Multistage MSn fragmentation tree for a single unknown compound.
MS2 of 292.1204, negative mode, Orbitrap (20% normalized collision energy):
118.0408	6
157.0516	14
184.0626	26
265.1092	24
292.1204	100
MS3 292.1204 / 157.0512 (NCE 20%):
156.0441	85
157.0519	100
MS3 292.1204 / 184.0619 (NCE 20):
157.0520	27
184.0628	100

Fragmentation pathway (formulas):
C16H14N5O-, minus C8H9NO gives C8H5N4-
C16H14N5O-, minus C7H8O gives C9H6N5-
- What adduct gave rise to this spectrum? [M-H]-
- Neutral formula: C16H15N5O
- What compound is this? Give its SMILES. CC1=C(C(=O)Nc2cnn(-c3ncccc3C#N)c2)CCC1
